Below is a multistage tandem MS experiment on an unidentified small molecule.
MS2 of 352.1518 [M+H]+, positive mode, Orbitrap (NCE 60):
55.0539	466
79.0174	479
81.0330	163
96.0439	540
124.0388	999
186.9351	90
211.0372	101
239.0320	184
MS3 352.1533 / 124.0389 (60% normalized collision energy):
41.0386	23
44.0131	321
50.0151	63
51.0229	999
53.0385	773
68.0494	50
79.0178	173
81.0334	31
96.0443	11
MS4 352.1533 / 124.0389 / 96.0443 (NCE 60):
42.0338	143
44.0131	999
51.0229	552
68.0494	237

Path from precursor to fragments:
C16H22F4NO3+, minus C10H16F4O gives C6H6NO2+, minus CO gives C5H6NO+
FORMULA	C16H21F4NO3
SMILES	C(F)(F)C(F)(F)COCc1ccc(C(=O)NC2CCCCCC2)o1
NAME	N-cycloheptyl-5-[(2,2,3,3-tetrafluoropropoxy)methyl]-2-furamide
